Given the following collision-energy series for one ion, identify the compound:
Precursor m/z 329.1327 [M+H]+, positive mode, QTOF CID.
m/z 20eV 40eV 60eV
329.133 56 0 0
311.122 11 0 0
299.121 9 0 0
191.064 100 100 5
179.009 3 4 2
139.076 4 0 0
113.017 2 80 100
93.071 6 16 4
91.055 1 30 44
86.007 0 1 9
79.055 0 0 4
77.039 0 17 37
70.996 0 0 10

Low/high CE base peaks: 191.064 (C10H11N2S+) / 113.017 (C4H5N2S+).
formula: C18H20N2O2S
smiles: O=C(Nc1nc(Cc2ccccc2)cs1)C1CC12CCOCC2
